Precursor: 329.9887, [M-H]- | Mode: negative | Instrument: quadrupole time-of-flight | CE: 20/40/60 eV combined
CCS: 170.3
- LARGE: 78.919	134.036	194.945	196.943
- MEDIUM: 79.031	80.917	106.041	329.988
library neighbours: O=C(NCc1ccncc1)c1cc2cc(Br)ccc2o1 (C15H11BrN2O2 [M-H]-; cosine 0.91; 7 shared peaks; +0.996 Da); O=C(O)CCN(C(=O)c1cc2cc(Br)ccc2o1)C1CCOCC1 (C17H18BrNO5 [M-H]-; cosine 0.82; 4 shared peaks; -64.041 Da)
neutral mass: 330.9956
formula: C14H10BrN3O2
smiles: O=C(NCc1cncnc1)c1cc2cc(Br)ccc2o1
name: 5-bromo-N-[(pyrimidin-5-yl)methyl]-1-benzofuran-2-carboxamide
